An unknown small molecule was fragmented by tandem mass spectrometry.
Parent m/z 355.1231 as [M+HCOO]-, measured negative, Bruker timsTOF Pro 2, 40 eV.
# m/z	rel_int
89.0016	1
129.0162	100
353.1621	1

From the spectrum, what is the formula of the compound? C14H16F2N4O2
Give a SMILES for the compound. O=C(NCCOc1ccc(F)cc1F)NCCn1ccnc1
